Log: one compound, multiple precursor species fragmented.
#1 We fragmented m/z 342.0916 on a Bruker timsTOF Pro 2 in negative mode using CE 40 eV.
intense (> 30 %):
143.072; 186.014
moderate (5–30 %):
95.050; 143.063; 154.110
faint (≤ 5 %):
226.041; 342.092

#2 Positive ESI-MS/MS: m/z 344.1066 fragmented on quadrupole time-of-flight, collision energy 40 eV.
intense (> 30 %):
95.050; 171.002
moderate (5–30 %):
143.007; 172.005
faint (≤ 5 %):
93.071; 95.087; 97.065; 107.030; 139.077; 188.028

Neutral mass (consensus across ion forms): 343.0989 from 342.0916 as [M-H]-; 343.0993 from 344.1066 as [M+H]+
Elemental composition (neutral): C16H19ClFNO4. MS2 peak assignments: from the [M+H]+ precursor, 171.002 C8H5ClFO+; 143.007 C7H5ClF+; 97.065 C6H9O+. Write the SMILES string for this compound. Cc1cc(C(=O)NCC(C(=O)O)C2CCOCC2)c(Cl)cc1F.
